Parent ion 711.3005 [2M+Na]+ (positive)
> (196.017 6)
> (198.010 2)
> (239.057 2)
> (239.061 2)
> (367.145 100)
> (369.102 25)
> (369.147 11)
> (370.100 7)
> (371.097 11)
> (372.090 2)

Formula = C19H24N2O2S
Precursor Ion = C38H48N4NaO4S2+
Fragments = 367.145 C19H24N2NaO2S+
Groups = amide; methoxy; benzene ring; piperidine; thiazole
Name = 3-(3-methoxyphenyl)-1-[4-(4-methyl-1,3-thiazol-2-yl)piperidin-1-yl]propan-1-one
Smiles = COc1cccc(CCC(=O)N2CCC(c3nc(C)cs3)CC2)c1
Instrument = Bruker timsTOF Pro 2
Collision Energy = 60 eV
Ccs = 259.5
